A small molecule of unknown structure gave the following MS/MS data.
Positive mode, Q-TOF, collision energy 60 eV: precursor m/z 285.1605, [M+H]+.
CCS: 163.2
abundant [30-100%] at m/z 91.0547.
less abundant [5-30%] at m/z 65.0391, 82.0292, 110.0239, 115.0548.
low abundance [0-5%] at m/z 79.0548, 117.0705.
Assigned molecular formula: C17H20N2O2. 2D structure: O=C(Cc1ccon1)NCC1(Cc2ccccc2)CCC1.
